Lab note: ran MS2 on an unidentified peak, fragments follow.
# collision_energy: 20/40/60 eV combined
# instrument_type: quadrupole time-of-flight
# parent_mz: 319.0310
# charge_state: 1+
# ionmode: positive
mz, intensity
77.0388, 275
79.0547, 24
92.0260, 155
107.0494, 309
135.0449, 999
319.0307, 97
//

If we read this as [M+H]+, the neutral should be 319.0310 - 1.0073 = 318.0237 Da.
Elemental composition C15H11ClN2O2S (+2.3 ppm, RDBE 11), picked from 95 formulas within 10 ppm.
Interpreting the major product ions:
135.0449 C8H7O2+, loss of C7H5ClN2S; methylenedioxybenzyl or methoxybenzoyl
107.0494 C7H7O+, loss of C8H5ClN2OS
77.0388 C6H5+, loss of C9H7ClN2O2S; phenyl
Cleaved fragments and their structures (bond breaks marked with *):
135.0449 *C(=O)c1cccc(OC)c1
107.0494 *c1cccc(OC)c1
77.0388 *c1cccc(*)c1
We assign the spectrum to N-(6-chloro-1,3-benzothiazol-2-yl)-3-methoxybenzamide, formula C15H11ClN2O2S, SMILES COc1cccc(C(=O)Nc2nc3ccc(Cl)cc3s2)c1.
